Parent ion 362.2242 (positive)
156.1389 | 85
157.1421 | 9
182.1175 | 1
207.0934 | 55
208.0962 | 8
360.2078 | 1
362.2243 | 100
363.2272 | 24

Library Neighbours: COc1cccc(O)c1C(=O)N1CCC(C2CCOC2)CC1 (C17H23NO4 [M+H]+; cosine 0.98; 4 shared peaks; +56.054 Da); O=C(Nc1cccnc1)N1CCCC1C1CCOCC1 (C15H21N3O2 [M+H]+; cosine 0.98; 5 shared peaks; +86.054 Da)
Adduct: [M+H]+
Candidate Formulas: C11H30F2N7O2P (+0.7 ppm), C20H28FN3O2 (+1.0 ppm), C15H29ClFN7 (+3.4 ppm), C14H30F3N3O4 (-5.3 ppm); 28 CHNOPSFCl formulas within 10 ppm
Formula: C20H28FN3O2
Fragments: 207.0934 C11H12FN2O+; 156.1389 C9H18NO+
Smiles: COCC1(C2CCC2)CN(C(=O)NC2CCN(c3ccc(F)cc3)C2)C1
Instrument: Bruker timsTOF Pro 2
Collision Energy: 20 eV
Ccs: 192.7
